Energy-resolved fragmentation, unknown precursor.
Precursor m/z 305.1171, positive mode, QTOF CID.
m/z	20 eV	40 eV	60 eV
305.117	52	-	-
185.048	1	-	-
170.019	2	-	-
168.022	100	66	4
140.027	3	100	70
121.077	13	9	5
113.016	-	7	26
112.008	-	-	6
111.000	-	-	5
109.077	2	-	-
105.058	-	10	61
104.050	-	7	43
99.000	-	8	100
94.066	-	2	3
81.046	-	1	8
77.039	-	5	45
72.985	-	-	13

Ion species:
[M+H]+
Fragmentation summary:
168.022 C8H7ClNO+; 140.027 C7H7ClN+; 121.077 C7H9N2+; 113.016 C6H6Cl+; 105.058 C7H7N+; 104.050 C7H6N+; 77.039 C6H5+
Which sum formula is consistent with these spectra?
C15H17ClN4O
Output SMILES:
CNc1ccc(Cl)c(C(=O)N2CCCC2c2ccn[nH]2)c1
